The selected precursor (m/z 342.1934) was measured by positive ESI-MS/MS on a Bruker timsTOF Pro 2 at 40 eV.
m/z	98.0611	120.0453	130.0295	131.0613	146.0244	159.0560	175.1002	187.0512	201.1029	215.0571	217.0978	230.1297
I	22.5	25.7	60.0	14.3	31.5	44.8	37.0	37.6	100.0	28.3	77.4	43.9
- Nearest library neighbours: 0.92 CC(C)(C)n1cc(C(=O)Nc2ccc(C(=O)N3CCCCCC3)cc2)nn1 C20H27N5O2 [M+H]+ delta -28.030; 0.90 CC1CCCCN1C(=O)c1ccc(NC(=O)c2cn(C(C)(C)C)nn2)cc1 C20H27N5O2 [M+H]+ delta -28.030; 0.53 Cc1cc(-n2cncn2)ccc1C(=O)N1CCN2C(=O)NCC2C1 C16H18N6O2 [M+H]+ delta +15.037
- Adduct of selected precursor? [M+H]+
- Monoisotopic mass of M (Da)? 341.1852
- Write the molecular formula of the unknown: C18H23N5O2
- Fragment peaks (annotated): 217.0978 C12H13N2O2+; 201.1029 C12H13N2O+; 130.0295 C8H4NO+
- Resolved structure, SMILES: CC(C)(C)n1cc(C(=O)Nc2ccc(C(=O)N3CCCC3)cc2)nn1
